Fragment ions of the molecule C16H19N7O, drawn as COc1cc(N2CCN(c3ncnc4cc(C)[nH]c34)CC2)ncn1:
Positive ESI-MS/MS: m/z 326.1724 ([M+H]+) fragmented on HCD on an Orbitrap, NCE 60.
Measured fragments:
m/z	Intensität	Zuordnung
44.0493	7	C2H6N+
70.0647	4	C4H8N+
96.0439	8
107.0599	5
109.0756	24
111.0549	61	C5H7N2O+
132.0552	4	C7H6N3+
134.0710	7	C7H8N3+
137.0707	52	C7H9N2O+
148.0866	22	C8H10N3+
152.0815	39	C7H10N3O+
175.0978	100	C9H11N4+
178.0974	55	C9H12N3O+
201.1134	8	C11H13N4+
